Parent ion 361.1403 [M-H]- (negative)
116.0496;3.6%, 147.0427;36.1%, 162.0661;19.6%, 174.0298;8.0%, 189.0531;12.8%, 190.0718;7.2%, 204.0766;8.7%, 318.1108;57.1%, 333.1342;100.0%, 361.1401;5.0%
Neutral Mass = 362.1491
Formula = C19H18N6O2
Smiles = O(C)c1ccc(NC(=O)CCc2c[nH]c3ccccc23)cc1-n1cnnn1
Instrument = Orbitrap ID-X
Collision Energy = NCE 20%
